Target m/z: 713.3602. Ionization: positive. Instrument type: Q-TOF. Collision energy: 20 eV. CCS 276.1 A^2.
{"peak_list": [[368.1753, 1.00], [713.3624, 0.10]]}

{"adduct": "[2M+Na]+", "formula": "C19H24FN3O2", "precursor_ion": "C38H48F2N6NaO4+"}
